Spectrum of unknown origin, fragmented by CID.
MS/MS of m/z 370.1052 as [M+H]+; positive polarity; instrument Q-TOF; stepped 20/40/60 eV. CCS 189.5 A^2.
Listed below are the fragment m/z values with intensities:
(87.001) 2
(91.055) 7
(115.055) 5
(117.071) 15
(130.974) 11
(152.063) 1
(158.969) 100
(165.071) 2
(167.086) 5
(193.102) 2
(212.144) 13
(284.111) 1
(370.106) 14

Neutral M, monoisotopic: 369.0970
m/z 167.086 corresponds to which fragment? C13H11+
From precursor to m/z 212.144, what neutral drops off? C4H2N2OS2
Give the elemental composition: C19H19N3OS2
Count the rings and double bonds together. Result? 12
Resolved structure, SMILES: O=C(CSc1nncs1)NCCC(c1ccccc1)c1ccccc1
